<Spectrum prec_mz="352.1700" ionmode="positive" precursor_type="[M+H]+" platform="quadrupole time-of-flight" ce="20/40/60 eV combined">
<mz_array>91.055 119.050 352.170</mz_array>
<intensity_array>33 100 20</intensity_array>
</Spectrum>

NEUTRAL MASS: 351.1617
FORMULA: C17H25N3O3S
GROUPS: amide, sulfonamide, benzene ring, piperidine, piperazine
SMILES: Cc1ccc(C(=O)N2CCN(S(=O)(=O)N3CCCCC3)CC2)cc1
NAME: 1-(4-methylbenzoyl)-4-(piperidine-1-sulfonyl)piperazine
